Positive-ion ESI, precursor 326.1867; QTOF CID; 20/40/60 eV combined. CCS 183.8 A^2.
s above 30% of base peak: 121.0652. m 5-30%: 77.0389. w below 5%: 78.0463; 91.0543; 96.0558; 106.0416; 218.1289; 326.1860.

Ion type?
[M+H]+
Formulas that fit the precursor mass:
C19H23N3O2 (+1.2 ppm), C13H29Cl2N5 (-1.8 ppm), C17H28NO3P (-3.9 ppm), C18H28ClNO2 (-4.4 ppm), C7H20F5N9 (+10.0 ppm); 28 CHNOPSFCl formulas within 10 ppm
Based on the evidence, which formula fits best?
C19H23N3O2
Characteristic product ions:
121.0652 = methoxybenzyl, 91.0543 = benzyl/tropylium, 77.0389 = phenyl
Anyone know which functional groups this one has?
amide, methoxy, benzene ring, pyrazole
What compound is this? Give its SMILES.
COc1ccc(Cn2nccc2NC(=O)C2CC3CCC2C3)cc1
Compound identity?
N-{1-[(4-methoxyphenyl)methyl]-1H-pyrazol-5-yl}bicyclo[2.2.1]heptane-2-carboxamide
